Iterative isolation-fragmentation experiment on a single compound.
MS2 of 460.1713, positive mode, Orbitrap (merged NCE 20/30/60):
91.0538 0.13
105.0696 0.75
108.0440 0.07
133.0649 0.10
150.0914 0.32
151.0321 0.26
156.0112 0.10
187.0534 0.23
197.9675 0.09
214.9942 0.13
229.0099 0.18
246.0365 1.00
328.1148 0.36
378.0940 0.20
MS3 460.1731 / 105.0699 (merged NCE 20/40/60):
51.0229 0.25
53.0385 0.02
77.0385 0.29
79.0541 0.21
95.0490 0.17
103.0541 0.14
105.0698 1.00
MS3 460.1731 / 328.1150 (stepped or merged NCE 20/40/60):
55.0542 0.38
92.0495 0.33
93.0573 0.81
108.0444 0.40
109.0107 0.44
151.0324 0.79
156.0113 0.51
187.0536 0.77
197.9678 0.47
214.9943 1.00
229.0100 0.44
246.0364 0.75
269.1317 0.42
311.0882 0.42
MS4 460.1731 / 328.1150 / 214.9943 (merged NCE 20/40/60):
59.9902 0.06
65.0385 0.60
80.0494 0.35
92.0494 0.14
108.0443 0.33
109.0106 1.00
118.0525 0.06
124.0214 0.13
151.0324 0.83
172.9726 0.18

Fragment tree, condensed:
C23H30N3O3S2+, minus C15H21N3O3S2 gives C8H9+
C23H30N3O3S2+, minus C9H8O gives C14H22N3O2S2+, minus C7H15N gives C7H7N2O2S2+
ADDUCT: [M+H]+
FORMULA: C23H29N3O3S2
SMILES: CN(C1CCCCC1)S(=O)(=O)c1ccc(NC(=S)NC(=O)CCc2ccccc2)cc1
